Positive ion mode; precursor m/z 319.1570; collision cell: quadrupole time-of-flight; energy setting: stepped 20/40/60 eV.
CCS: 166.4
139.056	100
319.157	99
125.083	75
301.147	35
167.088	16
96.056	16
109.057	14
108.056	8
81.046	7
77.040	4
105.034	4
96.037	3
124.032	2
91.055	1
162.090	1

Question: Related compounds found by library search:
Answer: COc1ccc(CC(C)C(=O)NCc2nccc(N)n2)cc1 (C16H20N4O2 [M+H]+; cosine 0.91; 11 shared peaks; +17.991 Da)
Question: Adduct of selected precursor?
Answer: [M+H]+
Question: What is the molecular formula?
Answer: C16H19FN4O2
Question: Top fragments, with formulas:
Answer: 301.147 C16H18FN4O+, 167.088 C10H12FO+, 139.056 C8H8FO+
Question: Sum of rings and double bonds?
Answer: 9
Question: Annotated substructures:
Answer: amide; methoxy; benzene ring; pyrimidine; aryl fluoride
Question: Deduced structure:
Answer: COc1ccc(CC(C)C(=O)NCc2nccc(N)n2)cc1F
